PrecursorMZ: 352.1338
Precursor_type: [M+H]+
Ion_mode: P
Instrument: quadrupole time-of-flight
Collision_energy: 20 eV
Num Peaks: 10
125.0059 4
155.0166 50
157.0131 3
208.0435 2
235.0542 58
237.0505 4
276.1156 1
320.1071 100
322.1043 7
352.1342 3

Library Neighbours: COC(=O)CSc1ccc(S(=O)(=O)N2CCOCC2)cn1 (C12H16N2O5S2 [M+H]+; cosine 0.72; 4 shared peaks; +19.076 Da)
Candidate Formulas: C16H19ClFN5O (+0.9 ppm), C12H24ClF2NO6 (+1.4 ppm), C16H21N3O4S (+3.5 ppm); 74 CHNOPSFCl formulas within 10 ppm
Formula: C16H21N3O4S
Smiles: COCc1ccsc1C(=O)N1CCOCC1c1nnc(C(C)C)o1
